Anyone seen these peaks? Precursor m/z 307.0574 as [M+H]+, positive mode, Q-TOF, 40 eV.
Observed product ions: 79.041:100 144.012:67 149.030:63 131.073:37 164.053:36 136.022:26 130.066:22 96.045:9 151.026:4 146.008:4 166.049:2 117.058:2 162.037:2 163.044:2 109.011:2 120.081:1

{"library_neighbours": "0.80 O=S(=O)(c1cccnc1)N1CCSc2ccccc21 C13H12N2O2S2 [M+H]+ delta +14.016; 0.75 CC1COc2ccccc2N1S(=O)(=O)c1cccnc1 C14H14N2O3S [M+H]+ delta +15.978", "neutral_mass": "306.0497", "candidate_formulas": "C14H14N2O2S2 (+1.5 ppm), C10H14ClF3O5 (+6.3 ppm), C8H19ClN2O4S2 (+8.6 ppm), C11H16Cl2N4S (+9.3 ppm); 80 CHNOPSFCl formulas within 10 ppm", "formula": "C14H14N2O2S2", "precursor_ion": "C14H15N2O2S2+", "fragments": "149.030 C8H7NS+; 144.012 C5H6NO2S+; 79.041 C5H5N+", "name": "2-methyl-4-(pyridine-3-sulfonyl)-3,4-dihydro-2H-1,4-benzothiazine", "smiles": "CC1CN(S(=O)(=O)c2cccnc2)c2ccccc2S1"}
